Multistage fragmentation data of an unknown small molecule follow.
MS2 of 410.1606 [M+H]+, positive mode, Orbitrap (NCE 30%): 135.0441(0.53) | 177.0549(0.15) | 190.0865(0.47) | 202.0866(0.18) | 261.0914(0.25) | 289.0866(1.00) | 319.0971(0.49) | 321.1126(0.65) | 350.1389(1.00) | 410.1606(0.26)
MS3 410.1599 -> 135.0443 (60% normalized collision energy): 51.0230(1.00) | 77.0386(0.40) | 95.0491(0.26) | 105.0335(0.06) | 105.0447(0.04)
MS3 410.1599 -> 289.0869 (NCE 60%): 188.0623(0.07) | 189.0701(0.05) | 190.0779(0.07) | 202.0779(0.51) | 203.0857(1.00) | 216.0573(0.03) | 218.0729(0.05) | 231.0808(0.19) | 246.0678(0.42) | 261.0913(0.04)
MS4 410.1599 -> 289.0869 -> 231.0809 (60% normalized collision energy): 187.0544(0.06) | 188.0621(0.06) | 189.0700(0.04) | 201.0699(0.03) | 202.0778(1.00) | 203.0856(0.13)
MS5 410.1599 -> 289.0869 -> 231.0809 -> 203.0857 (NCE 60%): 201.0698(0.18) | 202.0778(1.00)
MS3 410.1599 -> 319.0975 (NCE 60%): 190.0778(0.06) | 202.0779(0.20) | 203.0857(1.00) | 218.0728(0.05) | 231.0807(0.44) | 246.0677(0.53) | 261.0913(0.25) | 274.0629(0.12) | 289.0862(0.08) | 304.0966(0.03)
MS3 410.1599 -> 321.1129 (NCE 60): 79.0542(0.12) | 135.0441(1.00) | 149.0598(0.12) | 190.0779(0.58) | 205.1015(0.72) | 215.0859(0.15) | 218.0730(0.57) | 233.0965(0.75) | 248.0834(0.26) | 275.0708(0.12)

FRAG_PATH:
C23H24NO6+ -(C15H17NO4)-> C8H7O2+
C23H24NO6+ -(C4H11NO3)-> C19H13O3+ -(C2H2O2)-> C17H11O+ -(CO)-> C16H11+
C23H24NO6+ -(C3H9NO2)-> C20H15O4+
C23H24NO6+ -(C3H7NO2)-> C20H17O4+
Elemental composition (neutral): C23H23NO6. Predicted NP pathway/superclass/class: Alkaloids > Tyrosine alkaloids. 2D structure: C1c2cc3c(cc2C2N(C)Cc4c(ccc5c4OCO5)C2(C)C1OC(C)=O)OCO3. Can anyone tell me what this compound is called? Acetylcorynoline.
